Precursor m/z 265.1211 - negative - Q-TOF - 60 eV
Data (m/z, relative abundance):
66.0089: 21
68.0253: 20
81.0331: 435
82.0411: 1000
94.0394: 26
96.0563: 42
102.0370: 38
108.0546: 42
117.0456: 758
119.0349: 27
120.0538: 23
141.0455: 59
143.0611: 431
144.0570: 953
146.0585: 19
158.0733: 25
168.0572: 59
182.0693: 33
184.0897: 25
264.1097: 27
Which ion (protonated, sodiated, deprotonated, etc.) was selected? [M-H]-. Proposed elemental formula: C14H14N6. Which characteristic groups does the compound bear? aniline nitrogen; benzene ring. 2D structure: c1ccc2nc(NC3CCc4ncnn4C3)cnc2c1.
